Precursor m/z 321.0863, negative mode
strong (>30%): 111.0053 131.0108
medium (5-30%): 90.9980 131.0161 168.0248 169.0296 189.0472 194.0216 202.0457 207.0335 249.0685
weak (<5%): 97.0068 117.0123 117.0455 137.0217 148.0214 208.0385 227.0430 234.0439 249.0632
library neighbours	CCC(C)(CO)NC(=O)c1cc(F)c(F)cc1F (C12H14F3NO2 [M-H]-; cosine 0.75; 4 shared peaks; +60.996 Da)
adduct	[M-H]-
neutral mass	322.0929
formula	C16H13F3N2O2
fragments	131.0108 C6H2F3-, 111.0053 C6HF2-, 90.9980 C6F-
smiles	CC(C)c1nc(C=Cc2cc(F)c(F)c(F)c2)ncc1C(=O)O
name	4-(propan-2-yl)-2-[2-(3,4,5-trifluorophenyl)ethenyl]pyrimidine-5-carboxylic acid
instrument	Bruker timsTOF Pro 2
collision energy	60 eV
ccs	180.1
